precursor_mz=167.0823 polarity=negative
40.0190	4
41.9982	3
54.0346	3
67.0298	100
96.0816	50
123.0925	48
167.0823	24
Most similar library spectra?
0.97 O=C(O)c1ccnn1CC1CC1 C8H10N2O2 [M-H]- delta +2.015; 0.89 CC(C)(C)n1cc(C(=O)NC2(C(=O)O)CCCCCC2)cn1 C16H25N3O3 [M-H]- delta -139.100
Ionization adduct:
[M-H]-
Neutral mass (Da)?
168.0899
Formula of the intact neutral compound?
C8H12N2O2
Q: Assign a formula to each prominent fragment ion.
123.0925 C7H11N2-, 67.0298 C3H3N2-
So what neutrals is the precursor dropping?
CO2 (carbon dioxide) to 123.0925
In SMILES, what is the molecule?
CC(C)Cn1nccc1C(=O)O
Name:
1-ISOBUTYL-1H-PYRAZOLE-5-CARBOXYLIC ACID
MS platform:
Orbitrap ID-X, MSn scans merged into one pseudo-MS2
CE:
stepped or merged NCE 15/20/40/60
